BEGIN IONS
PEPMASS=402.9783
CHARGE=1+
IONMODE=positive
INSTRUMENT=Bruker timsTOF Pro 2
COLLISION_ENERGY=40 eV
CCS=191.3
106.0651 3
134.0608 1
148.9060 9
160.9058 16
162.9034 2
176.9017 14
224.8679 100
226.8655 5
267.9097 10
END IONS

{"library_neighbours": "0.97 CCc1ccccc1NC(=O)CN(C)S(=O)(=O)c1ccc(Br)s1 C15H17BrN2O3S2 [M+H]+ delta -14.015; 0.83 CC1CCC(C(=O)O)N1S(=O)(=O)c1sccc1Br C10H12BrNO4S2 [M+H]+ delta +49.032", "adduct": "[M+H]+", "formula": "C14H15BrN2O3S2", "smiles": "Cc1ccccc1NC(=O)CN(C)S(=O)(=O)c1ccc(Br)s1"}
